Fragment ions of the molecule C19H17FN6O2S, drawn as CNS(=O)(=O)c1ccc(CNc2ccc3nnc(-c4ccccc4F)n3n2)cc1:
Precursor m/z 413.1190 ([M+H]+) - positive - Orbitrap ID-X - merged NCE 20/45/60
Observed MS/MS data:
strong (>30%): 413.119 [C19H18FN6O2S+] 120.080
medium (5-30%): 229.076 54.034 215.073 [C11H8FN4+] 91.054 [C7H7+] 89.038 [C7H5+] 318.115 [C18H13FN5+] 90.046 185.076 122.040 80.037 105.057 202.065 298.109 [C18H12N5+] 115.054 200.087 300.125 [C18H14N5+] 289.089
weak (<5%): 192.081
